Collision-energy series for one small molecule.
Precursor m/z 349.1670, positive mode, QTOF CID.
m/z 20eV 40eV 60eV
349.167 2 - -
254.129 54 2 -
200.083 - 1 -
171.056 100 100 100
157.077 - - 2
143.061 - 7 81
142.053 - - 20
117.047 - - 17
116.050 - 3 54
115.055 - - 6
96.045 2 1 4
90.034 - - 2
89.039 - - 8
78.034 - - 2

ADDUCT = [M+H]+
FRAGMENTS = 254.129 C15H16N3O+; 171.056 C10H7N2O+; 143.061 C9H7N2+; 142.053 C9H6N2+; 116.050 C8H6N+
FORMULA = C20H20N4O2
SMILES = n1(-c2ccc(C(=O)N3CCC(Oc4ccccn4)CC3)cc2)cccn1
